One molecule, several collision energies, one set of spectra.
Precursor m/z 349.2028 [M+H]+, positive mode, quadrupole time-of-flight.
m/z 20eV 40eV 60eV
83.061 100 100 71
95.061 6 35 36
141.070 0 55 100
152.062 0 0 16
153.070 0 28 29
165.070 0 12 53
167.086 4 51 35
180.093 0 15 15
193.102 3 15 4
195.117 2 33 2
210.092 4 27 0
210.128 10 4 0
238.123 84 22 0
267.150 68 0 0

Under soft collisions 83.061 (C4H7N2+) leads; under hard collisions 141.070 (C11H9+) leads.
FRAGMENTS	267.150 C17H19N2O+; 238.123 C16H16NO+; 210.092 C14H12NO+; 195.117 C15H15+; 193.102 C15H13+; 180.093 C14H12+; 167.086 C13H11+; 165.070 C13H9+
FORMULA	C21H24N4O
SMILES	Cc1n[nH]cc1CNC(=O)N1CCC(c2cccc3ccccc23)CC1
